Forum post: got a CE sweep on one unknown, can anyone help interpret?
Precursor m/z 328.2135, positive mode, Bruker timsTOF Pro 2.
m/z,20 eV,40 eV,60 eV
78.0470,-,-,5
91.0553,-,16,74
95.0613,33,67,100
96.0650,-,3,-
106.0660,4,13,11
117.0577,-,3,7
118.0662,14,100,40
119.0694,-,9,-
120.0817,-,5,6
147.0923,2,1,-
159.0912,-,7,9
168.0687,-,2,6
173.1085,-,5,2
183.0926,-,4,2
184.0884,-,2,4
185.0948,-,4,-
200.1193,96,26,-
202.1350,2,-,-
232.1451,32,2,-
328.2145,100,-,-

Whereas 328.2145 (C18H26N5O+) is the most intense fragment under gentle conditions, 95.0613 (C5H7N2+) prevails under harsh ones.
- What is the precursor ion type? [M+H]+
- Formula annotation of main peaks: 232.1451 C13H18N3O+, 200.1193 C12H14N3+, 118.0662 C8H8N+, 106.0660 C7H8N+, 95.0613 C5H7N2+, 91.0553 C7H7+
- Formula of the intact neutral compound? C18H25N5O
- Name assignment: 1-{4-[(3-{[(1-methyl-1H-pyrazol-5-yl)methyl]amino}phenyl)methyl]piperazin-1-yl}ethan-1-one
- Can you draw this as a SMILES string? CC(=O)N1CCN(Cc2cccc(NCc3ccnn3C)c2)CC1
